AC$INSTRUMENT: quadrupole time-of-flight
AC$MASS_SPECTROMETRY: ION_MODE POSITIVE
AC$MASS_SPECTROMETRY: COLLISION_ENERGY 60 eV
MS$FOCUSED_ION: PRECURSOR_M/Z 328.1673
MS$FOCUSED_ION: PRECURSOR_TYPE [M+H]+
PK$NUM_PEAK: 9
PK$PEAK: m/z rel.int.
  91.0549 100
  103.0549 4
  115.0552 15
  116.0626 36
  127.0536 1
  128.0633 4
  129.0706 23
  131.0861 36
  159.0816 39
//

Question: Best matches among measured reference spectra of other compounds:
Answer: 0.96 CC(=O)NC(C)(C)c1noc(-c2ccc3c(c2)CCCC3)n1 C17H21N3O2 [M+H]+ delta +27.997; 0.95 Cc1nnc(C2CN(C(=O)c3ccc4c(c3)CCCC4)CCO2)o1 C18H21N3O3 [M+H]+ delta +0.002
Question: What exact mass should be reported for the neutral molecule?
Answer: 327.1583
Question: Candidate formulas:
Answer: C16H18FN7 (-2.3 ppm), C10H26ClN7OS (-2.4 ppm), C13H24F3N3OS (+2.5 ppm), C18H21F4N (-3.0 ppm), C18H21N3O3 (+5.3 ppm); 34 CHNOPSFCl formulas within 10 ppm
Question: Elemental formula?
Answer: C18H21N3O3
Question: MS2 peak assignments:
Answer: 159.0816 C11H11O+, 131.0861 C10H11+, 129.0706 C10H9+, 116.0626 C9H8+, 91.0549 C7H7+
Question: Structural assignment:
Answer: Cc1noc(C2CC(O)CN2C(=O)c2ccc3c(c2)CCCC3)n1
